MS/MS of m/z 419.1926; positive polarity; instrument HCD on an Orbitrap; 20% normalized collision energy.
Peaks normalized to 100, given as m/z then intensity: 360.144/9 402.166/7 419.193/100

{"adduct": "[M+H]+", "candidate_formulas": "C20H26N4O6 (+0.2 ppm), C28H28ClF (-2.5 ppm), C17H27FN4O7 (-2.5 ppm), C13H32ClFN8S2 (-2.6 ppm); 67 CHNOPSFCl formulas within 5 ppm", "formula": "C20H26N4O6", "fragments": "402.166 C20H24N3O6+; 360.144 C19H22NO6+", "neutral_losses": "H3N (ammonia) to 402.166", "smiles": "CCc1cc(=O)oc2cc(OC(C)C(=O)NC(CCCN=C(N)N)C(=O)O)ccc12", "name": "EiM08-08824"}
